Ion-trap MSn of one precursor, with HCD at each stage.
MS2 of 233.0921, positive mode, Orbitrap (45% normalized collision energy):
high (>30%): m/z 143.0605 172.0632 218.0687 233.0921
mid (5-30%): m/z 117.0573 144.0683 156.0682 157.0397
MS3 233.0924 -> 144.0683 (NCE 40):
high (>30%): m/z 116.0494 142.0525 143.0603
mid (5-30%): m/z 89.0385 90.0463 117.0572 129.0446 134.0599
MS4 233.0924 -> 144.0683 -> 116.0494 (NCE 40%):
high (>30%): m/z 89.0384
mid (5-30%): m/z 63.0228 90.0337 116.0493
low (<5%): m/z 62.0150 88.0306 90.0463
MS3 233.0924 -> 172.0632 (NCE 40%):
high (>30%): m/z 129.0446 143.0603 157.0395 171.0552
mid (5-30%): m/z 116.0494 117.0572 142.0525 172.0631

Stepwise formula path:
C12H13N2O3+ -(C3H5O3)-> C9H8N2+ -(CH2N)-> C8H6N+
C12H13N2O3+ -(C2H5O2)-> C10H8N2O+
{"adduct": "[M+H]+", "formula": "C12H12N2O3", "smiles": "O=C(O)c1ccn(-c2cc(C)ccc2OC)n1"}
